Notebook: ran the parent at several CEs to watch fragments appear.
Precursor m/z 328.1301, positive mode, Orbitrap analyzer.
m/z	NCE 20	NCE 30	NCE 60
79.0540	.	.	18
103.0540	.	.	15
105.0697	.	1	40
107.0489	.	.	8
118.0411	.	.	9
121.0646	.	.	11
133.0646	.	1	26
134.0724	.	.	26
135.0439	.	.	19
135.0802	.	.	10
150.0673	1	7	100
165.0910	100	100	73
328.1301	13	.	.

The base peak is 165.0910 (C10H13O2+) when the collision energy is low and 150.0673 (C9H10O2+) when it is high.
What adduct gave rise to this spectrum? [M+H]+
Fragment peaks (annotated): 165.0910 C10H13O2+; 150.0673 C9H10O2+; 135.0439 C8H7O2+; 133.0646 C9H9O+; 121.0646 C8H9O+; 105.0697 C8H9+; 103.0540 C8H7+; 79.0540 C6H7+
Molecular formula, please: C17H17N3O4
Elucidated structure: COc1ccc(CCn2c(=O)[nH]c3cccnc3c2=O)cc1OC
